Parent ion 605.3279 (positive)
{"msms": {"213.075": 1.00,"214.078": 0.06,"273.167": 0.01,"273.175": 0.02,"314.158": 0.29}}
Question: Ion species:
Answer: [2M+Na]+
Question: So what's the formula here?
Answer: C14H21N5O2
Question: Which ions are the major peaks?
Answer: 314.158 C14H21N5NaO2+, 213.075 C9H10N4NaO+
Question: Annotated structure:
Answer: CCC(O)CN1CC(C)(c2nnc(-c3cn(C)cn3)o2)C1
Question: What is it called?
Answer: (2R)-1-{3-methyl-3-[5-(1-methyl-1H-imidazol-4-yl)-1,3,4-oxadiazol-2-yl]azetidin-1-yl}butan-2-ol
Question: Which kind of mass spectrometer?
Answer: Bruker timsTOF Pro 2
Question: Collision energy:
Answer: 60 eV
Question: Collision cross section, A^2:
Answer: 240.3
